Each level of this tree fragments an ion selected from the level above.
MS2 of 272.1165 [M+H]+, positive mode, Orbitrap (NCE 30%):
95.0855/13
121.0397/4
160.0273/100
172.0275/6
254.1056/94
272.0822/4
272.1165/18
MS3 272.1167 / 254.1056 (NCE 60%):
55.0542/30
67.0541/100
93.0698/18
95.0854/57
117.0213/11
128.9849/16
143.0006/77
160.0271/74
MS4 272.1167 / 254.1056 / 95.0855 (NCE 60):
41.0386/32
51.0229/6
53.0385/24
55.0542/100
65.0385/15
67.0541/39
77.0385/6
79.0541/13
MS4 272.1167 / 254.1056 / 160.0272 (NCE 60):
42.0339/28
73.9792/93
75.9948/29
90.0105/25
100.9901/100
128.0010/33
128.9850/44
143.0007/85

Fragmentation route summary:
C12H19ClN3O2+, minus H2O gives C12H17ClN3O+, minus C5H6ClN3O gives C7H11+
C12H19ClN3O2+, minus H2O gives C12H17ClN3O+, minus C7H10 gives C5H7ClN3O+
- Which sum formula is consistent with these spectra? C12H18ClN3O2
- Deduced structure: COc1ncc(Cl)c(NCC2(O)CCCCC2)n1
